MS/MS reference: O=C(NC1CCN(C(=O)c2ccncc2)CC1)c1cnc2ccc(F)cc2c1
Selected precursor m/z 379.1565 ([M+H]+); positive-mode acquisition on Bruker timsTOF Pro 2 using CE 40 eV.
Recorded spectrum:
174.035 | 1.00
146.041 | 0.50
106.029 | 0.13
189.103 | 0.05
135.055 | 0.04
